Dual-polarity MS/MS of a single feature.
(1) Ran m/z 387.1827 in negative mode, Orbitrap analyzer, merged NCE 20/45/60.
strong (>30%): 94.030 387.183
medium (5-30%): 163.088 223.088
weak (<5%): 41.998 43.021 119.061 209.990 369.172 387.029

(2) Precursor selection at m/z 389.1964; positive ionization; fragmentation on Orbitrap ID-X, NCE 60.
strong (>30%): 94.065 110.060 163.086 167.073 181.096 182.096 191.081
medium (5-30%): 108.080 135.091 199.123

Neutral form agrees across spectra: 388.1900 from 387.1827 as [M-H]-; 388.1891 from 389.1964 as [M+H]+.
Give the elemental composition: C23H24N4O2. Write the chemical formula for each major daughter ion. from the [M+H]+ precursor, 191.081 C10H11N2O2+; 182.096 C13H12N+; 167.073 C12H9N+; 163.086 C9H11N2O+; 94.065 C6H8N+. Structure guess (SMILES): n1cc(C(=O)Nc2cc(Cc3ccccn3)ccc2C)cc(N2CCOCC2)c1.
